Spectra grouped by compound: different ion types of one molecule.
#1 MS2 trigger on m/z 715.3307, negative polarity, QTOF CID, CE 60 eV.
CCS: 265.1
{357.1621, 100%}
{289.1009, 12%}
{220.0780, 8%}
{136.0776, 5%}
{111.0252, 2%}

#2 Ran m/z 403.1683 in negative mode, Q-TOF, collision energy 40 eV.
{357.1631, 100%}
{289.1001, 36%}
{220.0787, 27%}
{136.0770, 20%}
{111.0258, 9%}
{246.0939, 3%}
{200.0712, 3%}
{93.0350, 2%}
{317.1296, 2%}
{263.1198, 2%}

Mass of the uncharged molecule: 358.1690 from 715.3307 as [2M-H]-; 358.1701 from 403.1683 as [M+HCOO]-.
formula: C20H23FN2O3
fragments: from the [2M-H]- precursor, 357.1621 C20H22FN2O3-; 220.0780 C12H11FNO2-
smiles: O=C(NC1CC2(CCN(C(=O)c3cc(O)ccc3F)C2)C1)C1CC12CC2
name: N-[6-(2-fluoro-5-hydroxybenzoyl)-6-azaspiro[3.4]octan-2-yl]spiro[2.2]pentane-1-carboxamide
